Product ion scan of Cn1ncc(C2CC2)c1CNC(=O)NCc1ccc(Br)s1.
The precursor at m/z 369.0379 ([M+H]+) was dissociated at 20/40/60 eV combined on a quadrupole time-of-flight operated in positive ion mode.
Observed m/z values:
77.039|6
91.055|4
93.058|5
94.066|16
95.061|17
96.003|7
106.066|4
107.061|5
108.081|7
119.061|12
120.068|10
123.092|81
135.092|61
174.922|42
178.098|58
369.038|100
